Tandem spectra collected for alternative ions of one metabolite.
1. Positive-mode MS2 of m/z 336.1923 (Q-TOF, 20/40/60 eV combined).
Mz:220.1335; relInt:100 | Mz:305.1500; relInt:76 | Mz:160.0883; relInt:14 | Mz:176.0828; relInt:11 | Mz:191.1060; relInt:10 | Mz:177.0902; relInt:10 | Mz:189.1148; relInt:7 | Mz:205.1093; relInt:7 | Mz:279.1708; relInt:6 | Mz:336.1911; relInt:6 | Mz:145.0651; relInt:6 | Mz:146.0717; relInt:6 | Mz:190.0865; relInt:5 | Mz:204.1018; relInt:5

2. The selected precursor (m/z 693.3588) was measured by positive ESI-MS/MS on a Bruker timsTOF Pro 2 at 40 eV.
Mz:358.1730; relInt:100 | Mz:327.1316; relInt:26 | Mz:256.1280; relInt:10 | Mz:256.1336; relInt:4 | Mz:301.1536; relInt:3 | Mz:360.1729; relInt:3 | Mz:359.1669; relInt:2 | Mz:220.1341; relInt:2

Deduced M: 335.1850 from 336.1923 as [M+H]+, 335.1848 from 693.3588 as [2M+Na]+.
Neutral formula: C17H25N3O4
What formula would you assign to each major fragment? from the [M+H]+ precursor, 305.1500 C16H21N2O4+; 220.1335 C13H18NO2+; 191.1060 C12H15O2+; 189.1148 C12H15NO+; 177.0902 C11H13O2+
Resolved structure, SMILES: CNC(=O)NC(=O)CCN1CCc2cc(OC)c(OC)cc2CC1
